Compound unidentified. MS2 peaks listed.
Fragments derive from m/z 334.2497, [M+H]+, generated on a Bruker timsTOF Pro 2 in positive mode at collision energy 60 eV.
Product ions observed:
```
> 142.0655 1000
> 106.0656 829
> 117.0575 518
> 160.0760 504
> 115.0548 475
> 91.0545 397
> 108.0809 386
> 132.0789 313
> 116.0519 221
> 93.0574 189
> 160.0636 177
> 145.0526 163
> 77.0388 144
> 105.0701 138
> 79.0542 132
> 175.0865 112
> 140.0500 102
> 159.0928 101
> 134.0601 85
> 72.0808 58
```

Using [M+H]+, the arithmetic 334.2497 - 1.0073 gives 333.2424 Da for M.
formula_candidates=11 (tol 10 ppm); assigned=C19H31N3O2; error=+2.4 ppm; rdbe=6
Main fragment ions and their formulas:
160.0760 C10H10NO+, loss of C9H22N2O
142.0655 C10H8N+, loss of C9H24N2O2
117.0575 C8H7N+, loss of C11H25N2O2
115.0548 C9H7+, loss of C10H25N3O2
108.0809 C7H10N+, loss of C12H22N2O2
106.0656 C7H8N+, loss of C12H24N2O2
91.0545 C7H7+, loss of C12H25N3O2; benzyl/tropylium
Bond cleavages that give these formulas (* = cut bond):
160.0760 *Cc1cccc(NC(=O)C(*)C)c1
108.0809 *Cc1cccc(N*)c1
106.0656 *Cc1cccc(N*)c1
91.0545 *Cc1cccc(*)c1
So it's CCN(CC)Cc1cccc(NC(=O)C(C)NC(=O)C(C)(C)C)c1, which fits C19H31N3O2.
